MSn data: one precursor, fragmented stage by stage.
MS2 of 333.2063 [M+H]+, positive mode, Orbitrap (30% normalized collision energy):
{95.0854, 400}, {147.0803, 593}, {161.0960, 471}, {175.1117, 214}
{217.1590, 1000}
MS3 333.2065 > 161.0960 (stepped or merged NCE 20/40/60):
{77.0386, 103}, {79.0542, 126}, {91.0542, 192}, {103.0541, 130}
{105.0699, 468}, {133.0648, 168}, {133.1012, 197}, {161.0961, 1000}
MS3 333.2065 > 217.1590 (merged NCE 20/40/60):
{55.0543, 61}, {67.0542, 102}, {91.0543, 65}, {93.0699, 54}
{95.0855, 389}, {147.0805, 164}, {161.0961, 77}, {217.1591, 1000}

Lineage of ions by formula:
C20H29O4+ -(C9H16O3)-> C11H13O+
C20H29O4+ -(C5H8O3)-> C15H21O+
FORMULA: C20H28O4
SMILES: CC(=CCO)C(=O)OC1CCC2=CC(=O)C(=C(C)C)CC2(C)C1C
